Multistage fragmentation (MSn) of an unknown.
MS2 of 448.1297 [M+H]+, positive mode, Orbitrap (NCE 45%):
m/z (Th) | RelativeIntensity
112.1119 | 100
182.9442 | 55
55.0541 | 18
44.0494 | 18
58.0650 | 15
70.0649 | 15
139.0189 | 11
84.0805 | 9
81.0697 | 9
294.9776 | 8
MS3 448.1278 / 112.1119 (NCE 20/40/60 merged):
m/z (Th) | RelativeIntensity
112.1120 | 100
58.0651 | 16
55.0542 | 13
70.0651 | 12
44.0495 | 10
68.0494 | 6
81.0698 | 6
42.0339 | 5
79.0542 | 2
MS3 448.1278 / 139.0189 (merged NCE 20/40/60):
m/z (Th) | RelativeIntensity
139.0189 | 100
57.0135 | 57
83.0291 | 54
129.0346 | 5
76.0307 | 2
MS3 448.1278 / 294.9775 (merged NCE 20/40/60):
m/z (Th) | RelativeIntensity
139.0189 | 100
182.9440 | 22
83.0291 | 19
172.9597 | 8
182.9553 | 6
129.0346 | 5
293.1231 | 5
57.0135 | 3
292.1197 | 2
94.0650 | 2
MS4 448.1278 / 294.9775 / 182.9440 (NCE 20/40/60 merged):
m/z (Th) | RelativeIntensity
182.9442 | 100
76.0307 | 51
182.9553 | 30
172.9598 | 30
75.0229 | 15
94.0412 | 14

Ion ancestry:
C23H28BrFNO2+, minus C16H14BrFO2 gives C7H14N+
C23H28BrFNO2+, minus C16H24BrN gives C7H4FO2+
C23H28BrFNO2+, minus C10H19N gives C13H9BrFO2+, minus C6H5FO gives C7H4BrO+
- Formula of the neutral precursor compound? C23H27BrFNO2
- Can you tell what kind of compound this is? Benzenoids > Benzene and substituted derivatives > Benzophenones
- Write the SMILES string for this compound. C=CCN(C)CCCCCCOc1ccc(C(=O)c2ccc(Br)cc2)c(F)c1
- Proposed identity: Ro 48-8071
